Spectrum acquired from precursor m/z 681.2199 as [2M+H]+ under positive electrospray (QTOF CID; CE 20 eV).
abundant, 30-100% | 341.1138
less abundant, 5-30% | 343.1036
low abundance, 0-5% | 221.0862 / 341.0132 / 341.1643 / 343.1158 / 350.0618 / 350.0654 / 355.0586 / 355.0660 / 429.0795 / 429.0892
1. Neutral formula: C16H18F2N2O2S
